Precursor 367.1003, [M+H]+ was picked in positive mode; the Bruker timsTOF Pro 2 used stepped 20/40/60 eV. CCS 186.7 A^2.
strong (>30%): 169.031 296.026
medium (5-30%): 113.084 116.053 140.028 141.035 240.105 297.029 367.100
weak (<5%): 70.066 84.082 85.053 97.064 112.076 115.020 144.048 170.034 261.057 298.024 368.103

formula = C16H19ClN4O2S
diagnostic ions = 70.066 = pyrrolinium (proline/pyrrolidine immonium)
smiles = Cn1c(COc2ccccc2Cl)nnc1SCC(=O)N1CCCC1
